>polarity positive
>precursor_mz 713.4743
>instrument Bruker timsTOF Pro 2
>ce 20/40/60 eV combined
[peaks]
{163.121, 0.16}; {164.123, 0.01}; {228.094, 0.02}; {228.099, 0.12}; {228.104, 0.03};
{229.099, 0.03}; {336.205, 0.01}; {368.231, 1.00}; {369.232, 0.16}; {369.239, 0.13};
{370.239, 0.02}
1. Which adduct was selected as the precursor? [2M+Na]+
2. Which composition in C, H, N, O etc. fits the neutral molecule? C20H31N3O2
3. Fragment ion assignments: 368.231 C20H31N3NaO2+; 228.099 C12H15NNaO2+; 163.121 C8H16N2Na+
4. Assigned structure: C1CC2CCC(CN1C(=O)NCCc1ccc(OC(C)C)cc1)N2C
